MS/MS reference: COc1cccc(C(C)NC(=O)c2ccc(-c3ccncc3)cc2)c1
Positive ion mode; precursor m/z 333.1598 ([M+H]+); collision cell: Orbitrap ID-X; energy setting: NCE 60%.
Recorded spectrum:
Big peaks (over 30%): [199.0871 155.0731]
Mid-size peaks (5 to 30%): [232.1130 181.0765 156.0809]
Small peaks (up to 5%): [275.1291 247.1359 247.1001 219.1051 187.0632 154.0654]
